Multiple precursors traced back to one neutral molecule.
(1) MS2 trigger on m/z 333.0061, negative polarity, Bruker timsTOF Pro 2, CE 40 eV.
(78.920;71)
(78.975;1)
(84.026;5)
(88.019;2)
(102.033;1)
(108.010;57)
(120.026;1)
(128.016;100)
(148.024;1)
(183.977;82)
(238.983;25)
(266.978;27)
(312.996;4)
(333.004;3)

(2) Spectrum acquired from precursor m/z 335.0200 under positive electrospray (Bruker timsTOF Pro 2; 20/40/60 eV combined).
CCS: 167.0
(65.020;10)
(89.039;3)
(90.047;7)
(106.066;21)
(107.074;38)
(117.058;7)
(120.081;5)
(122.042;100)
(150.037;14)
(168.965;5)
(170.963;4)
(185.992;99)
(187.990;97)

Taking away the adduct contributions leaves 334.0134 from 333.0061 as [M-H]-, 334.0127 from 335.0200 as [M+H]+.
formula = C12H13BrF2N2O2
fragments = from the [M-H]- precursor, 266.978 C10H8BrN2O2-; 183.977 C7H7BrN-; 128.016 C5H3FNO2-; 108.010 C5H2NO2-; 78.920 Br-
smiles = CC(F)(F)C(=O)NCC(=O)Nc1ccc(Br)cc1C
